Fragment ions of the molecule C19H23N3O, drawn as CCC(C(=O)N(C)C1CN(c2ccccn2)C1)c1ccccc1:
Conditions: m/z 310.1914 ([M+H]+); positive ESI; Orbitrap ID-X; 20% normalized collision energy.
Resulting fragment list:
BIG PEAKS [30-100%]: 133.0760 [C8H9N2+] 310.1918 [C19H24N3O+]
MID-SIZE PEAKS [5-30%]: 164.1183 [C9H14N3+]
SMALL PEAKS [0-5%]: 119.0855 [C9H11+]
